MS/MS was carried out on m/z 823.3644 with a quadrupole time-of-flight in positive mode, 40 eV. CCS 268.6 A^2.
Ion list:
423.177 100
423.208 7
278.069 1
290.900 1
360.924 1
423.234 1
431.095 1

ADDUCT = [2M+Na]+
FORMULA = C19H24N6O4
PRECURSOR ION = C38H48N12NaO8+
GROUPS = amide, lactam, pyridine, piperazine, imidazole
SMILES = Cn1c(=O)n(C)c2nc(NC(=O)CCC(=O)N3CCN4C(=O)CCC4C3)ccc21
